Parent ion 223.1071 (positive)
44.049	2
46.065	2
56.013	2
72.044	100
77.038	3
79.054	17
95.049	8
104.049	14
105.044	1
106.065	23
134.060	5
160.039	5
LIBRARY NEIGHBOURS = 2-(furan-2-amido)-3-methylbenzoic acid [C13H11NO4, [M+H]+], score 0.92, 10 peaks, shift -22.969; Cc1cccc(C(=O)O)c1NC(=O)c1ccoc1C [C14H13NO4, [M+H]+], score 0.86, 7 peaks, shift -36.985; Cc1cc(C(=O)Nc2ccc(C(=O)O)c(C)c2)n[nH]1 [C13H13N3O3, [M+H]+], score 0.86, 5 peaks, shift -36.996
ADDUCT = [M+H]+
FORMULA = C11H14N2O3
SMILES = Cc1ccc(NC(=O)N(C)C)c(C(=O)O)c1
INSTRUMENT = Orbitrap ID-X
COLLISION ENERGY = 60% (normalized)
